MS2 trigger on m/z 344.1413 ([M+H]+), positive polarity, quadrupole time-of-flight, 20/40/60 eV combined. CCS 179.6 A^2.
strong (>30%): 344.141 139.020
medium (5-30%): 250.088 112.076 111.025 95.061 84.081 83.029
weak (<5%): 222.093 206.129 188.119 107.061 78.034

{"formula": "C18H18FN3O3", "fragments": "250.088 C13H13FNO3+, 222.093 C12H13FNO2+, 139.020 C7H4FO2+, 112.076 C6H10NO+, 111.025 C6H4FO+, 95.061 C5H7N2+, 84.081 C5H10N+, 83.029 C5H4F+", "diagnostic_ions": "84.081 = tetrahydropyridinium (piperidine type)", "smiles": "O=C(Nc1ccccn1)C1CCCN(C(=O)c2ccc(O)c(F)c2)C1"}
